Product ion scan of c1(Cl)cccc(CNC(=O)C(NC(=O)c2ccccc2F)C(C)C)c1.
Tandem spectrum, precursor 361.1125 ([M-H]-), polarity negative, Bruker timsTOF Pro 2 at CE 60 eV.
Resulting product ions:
97.0041:100 95.0315:39[C6H4F-] 75.0237:31[C6H3-] 158.0617:15[C10H8NO-] 173.0779:13 145.0417:7 134.0371:6 222.0168:3
